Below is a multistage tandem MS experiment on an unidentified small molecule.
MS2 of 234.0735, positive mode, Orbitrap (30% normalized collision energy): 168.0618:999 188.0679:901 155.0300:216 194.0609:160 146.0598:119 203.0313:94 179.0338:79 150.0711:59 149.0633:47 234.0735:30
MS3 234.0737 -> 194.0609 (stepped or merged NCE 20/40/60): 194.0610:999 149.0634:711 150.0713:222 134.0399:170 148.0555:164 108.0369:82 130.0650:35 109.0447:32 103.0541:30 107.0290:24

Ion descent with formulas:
C10H11F3NO2+ -(F2H2)-> C10H9FNO2+
So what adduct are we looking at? [M+H]+. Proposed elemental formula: C10H10F3NO2. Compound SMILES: C(=O)(O)C(NC)c1ccccc1C(F)(F)F. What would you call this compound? 2-(methylamino)-2-[2-(trifluoromethyl)phenyl]acetic acid.
